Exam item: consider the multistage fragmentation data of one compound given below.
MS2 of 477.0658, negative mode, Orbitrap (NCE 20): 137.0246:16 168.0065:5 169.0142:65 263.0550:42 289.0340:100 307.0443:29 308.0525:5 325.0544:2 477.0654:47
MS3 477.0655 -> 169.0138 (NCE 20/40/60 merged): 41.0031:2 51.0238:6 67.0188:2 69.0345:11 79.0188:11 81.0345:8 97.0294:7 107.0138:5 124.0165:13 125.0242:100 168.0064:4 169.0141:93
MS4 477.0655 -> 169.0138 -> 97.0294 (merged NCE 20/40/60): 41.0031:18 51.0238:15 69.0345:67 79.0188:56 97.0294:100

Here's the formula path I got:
C21H17O13- -(C14H12O8)-> C7H5O5- -(C2O3)-> C5H5O2-
Question: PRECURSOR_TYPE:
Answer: [M-H]-
Question: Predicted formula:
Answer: C21H18O13
Question: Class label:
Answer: Benzenoids > Benzene and substituted derivatives > Benzoic acids and derivatives
Question: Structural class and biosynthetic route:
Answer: Shikimates and Phenylpropanoids / Phenolic acids (C6-C1) / Gallotannins
Question: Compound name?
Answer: 3,5-Di-O-galloylshikimic acid
Question: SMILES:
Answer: O=C(O)C1=CC(OC(=O)c2cc(O)c(O)c(O)c2)C(O)C(OC(=O)c2cc(O)c(O)c(O)c2)C1
